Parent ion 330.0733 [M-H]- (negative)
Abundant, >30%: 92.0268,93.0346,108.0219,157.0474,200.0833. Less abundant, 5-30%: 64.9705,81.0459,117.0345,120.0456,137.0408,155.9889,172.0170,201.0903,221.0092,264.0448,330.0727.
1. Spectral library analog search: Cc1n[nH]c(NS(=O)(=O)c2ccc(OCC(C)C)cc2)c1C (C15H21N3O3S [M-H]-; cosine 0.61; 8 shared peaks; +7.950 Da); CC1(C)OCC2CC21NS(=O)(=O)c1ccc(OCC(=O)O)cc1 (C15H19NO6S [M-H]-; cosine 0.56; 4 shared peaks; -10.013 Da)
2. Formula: C13H15F2N3O3S
3. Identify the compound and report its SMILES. Cn1nccc1CNS(=O)(=O)c1ccc(OCC(F)F)cc1
4. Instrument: Bruker timsTOF Pro 2
5. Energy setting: 40 eV
6. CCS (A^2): 174.2
